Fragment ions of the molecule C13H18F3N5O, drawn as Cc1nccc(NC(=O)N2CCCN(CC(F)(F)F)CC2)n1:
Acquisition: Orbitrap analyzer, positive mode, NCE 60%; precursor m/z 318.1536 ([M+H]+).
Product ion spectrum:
44.049(0.03) "C2H6N+"
56.049(0.02) "C3H6N+"
58.065(0.13) "C3H8N+"
69.045(0.04) "C3H5N2+"
93.045(0.03) "C5H5N2+"
95.024(0.05)
112.037(0.04) "C3H5F3N+"
126.052(0.05) "C4H7F3N+"
136.050(1.00) "C6H6N3O+"
140.068(0.11) "C5H9F3N+"
155.079(0.04) "C5H10F3N2+"
181.058(0.03) "C6H8F3N2O+"
183.110(0.05) "C7H14F3N2+"
